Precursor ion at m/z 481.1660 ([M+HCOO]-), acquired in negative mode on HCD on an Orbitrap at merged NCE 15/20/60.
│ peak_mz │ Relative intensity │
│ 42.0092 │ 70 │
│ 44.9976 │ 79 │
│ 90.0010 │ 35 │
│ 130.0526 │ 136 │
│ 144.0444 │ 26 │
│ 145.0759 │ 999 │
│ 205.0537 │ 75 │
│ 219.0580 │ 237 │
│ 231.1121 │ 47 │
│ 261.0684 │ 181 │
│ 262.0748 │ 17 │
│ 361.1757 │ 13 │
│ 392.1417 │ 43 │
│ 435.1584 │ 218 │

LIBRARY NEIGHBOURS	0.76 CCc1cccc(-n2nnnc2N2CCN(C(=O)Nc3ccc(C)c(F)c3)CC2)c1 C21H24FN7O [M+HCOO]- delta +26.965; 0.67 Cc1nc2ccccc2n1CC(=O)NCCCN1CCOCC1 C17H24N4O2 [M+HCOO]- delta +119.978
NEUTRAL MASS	436.1681
FORMULA	C22H24N6O2S
CLASS	Organoheterocyclic compounds > Azoles > Tetrazoles
GROUPS	amide, methoxy, thioether, benzene ring, indole
SMILES	CCc1ccccc1-n1nnnc1SCC(=O)NCCc1c[nH]c2cc(OC)ccc12
NAME	2-[1-(2-ethylphenyl)tetrazol-5-yl]sulfanyl-N-[2-(6-methoxy-1H-indol-3-yl)ethyl]acetamide
